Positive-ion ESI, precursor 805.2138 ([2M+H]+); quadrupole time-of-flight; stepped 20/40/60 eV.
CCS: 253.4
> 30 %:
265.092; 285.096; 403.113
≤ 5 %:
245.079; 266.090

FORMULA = C18H13F3N6O2
PRECURSOR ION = C36H27F6N12O4+
SMILES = N#Cc1ccc(C(=O)N2CCC(c3nc(-c4ccccn4)no3)(C(F)(F)F)C2)[nH]1
